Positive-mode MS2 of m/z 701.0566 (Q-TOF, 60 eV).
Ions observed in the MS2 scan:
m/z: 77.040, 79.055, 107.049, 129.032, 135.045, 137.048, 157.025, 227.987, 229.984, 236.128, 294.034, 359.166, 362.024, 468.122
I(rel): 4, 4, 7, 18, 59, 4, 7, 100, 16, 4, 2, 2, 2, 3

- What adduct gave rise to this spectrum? [2M+Na]+
- What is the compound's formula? C15H14ClNO4S
- Title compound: 2-(N-methyl-2-chlorobenzenesulfonamido)-2-phenylacetic acid
- 2D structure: CN(C(C(=O)O)c1ccccc1)S(=O)(=O)c1ccccc1Cl
